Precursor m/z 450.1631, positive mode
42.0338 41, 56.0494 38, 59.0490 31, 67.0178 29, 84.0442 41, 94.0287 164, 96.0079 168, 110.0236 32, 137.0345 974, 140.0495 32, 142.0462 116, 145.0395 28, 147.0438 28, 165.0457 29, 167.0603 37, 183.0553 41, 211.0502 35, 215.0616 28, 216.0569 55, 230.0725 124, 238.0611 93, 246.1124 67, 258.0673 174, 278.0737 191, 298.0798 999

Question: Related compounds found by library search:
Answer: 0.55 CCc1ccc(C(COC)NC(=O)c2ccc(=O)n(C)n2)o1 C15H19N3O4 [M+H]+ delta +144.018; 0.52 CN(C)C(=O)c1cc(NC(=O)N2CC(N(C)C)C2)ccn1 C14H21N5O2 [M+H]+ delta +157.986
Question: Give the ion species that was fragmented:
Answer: [M+H]+
Question: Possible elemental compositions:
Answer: C22H22F3N3O4 (-0.9 ppm), C11H25ClF5N7O4 (-4.1 ppm), C14H24ClN9O6 (+4.5 ppm); 114 CHNOPSFCl formulas within 5 ppm
Question: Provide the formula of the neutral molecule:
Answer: C22H22F3N3O4
Question: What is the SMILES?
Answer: COCCOc1ccc(C2NC(=O)NC(C)=C2C(=O)Nc2ccccc2C(F)(F)F)cc1
Question: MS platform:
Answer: Orbitrap ID-X, MSn scans merged into one pseudo-MS2
Question: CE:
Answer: merged NCE 15/20/40/60
